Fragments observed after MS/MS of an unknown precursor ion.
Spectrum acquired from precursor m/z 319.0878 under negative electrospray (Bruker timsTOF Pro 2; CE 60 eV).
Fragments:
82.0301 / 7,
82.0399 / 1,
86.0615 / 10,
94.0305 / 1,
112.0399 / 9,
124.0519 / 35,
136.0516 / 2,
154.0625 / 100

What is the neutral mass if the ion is [M-H]-? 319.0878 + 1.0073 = 320.0951 Da.
74 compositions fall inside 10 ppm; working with C14H16N4O3S (+2.4 ppm; RDBE 9).
Formulas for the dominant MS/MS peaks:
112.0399 C5H6NO2-, loss of C9H9N3OS
86.0615 C4H8NO-, loss of C10H7N3O2S
82.0301 C4H4NO-, loss of C10H11N3O2S
Portions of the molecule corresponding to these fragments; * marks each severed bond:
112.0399 *C(=O)N1CCOCC1
86.0615 *N1CCOCC1
We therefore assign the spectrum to COc1cccc(-c2nsc(NC(=O)N3CCOCC3)n2)c1, a compound of formula C14H16N4O3S.
